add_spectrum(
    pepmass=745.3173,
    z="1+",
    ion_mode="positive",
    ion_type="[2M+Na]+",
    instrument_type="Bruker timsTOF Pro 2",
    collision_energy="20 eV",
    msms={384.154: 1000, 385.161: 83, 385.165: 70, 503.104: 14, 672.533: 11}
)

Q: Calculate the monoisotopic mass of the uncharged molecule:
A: 361.1638
Q: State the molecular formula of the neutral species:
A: C18H23N3O5
